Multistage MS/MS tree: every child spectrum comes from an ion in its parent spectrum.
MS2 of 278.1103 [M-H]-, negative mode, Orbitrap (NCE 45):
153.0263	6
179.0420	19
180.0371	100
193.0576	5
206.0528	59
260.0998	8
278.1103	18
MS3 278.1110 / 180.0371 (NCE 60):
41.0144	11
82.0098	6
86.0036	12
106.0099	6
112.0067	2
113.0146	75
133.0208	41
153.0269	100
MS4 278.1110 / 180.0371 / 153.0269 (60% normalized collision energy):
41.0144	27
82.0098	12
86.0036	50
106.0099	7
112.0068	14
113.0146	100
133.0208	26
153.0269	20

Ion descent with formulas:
C14H14F2N3O-, minus C6H10O gives C8H4F2N3-, minus CHN gives C7H3F2N2-
Provide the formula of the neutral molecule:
C14H15F2N3O
Annotated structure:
OC1CCC(Nc2cnc3cc(F)c(F)cc3n2)CC1
Any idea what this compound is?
(1r,4r)-4-[(6,7-difluoroquinoxalin-2-yl)amino]cyclohexan-1-ol
